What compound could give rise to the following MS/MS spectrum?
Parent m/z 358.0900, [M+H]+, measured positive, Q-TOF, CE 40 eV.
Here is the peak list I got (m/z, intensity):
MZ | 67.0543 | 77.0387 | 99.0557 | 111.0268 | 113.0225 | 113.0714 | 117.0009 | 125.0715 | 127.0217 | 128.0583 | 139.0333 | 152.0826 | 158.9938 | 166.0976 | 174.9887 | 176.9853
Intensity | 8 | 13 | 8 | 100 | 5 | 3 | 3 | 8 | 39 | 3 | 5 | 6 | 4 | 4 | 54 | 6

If [M+H]+ is correct, the neutral compound is 358.0900 - 1.0073 = 357.0827 Da.
Accurate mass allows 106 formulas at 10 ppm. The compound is C14H19N3O4S2 (+2.9 ppm, 7 rings plus double bonds).
Fragment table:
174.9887 C6H7O2S2+, loss of C8H13N3O2
166.0976 C8H12N3O+, loss of C6H8O3S2
158.9938 C6H7OS2+, loss of C8H13N3O3
152.0826 C7H10N3O+, loss of C7H10O3S2
125.0715 C6H9N2O+, loss of C8H11NO3S2
111.0268 C6H7S+, loss of C8H13N3O4S
99.0557 C4H7N2O+, loss of C10H13NO3S2
Fragment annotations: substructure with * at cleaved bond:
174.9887 *S(=O)(=O)c1cc(C)sc1C
125.0715 *CC(*)c1nnc(CC)o1
111.0268 *c1cc(C)sc1C
99.0557 *c1nnc(CC)o1
Assigned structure n1nc(C2CN(S(=O)(=O)c3cc(C)sc3C)CCO2)oc1CC; molecular formula C14H19N3O4S2.
